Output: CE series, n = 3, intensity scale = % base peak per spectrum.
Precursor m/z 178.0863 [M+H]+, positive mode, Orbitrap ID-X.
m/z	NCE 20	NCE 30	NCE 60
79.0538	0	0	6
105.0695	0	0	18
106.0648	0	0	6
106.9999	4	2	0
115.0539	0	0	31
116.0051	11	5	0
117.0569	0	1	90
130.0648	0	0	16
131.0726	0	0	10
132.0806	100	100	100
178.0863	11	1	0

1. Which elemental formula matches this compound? C10H11NO2
2. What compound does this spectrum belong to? 1,2,3,4-tetrahydroquinoline-4-carboxylic acid
3. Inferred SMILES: O=C(O)C1CCNc2ccccc21
